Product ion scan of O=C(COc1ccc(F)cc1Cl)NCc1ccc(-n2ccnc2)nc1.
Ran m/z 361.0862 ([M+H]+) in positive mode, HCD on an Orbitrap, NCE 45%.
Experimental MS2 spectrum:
173.0821(1.00)
159.0788(0.34)
186.0661(0.07)
215.0930(0.03)
216.1004(0.03)
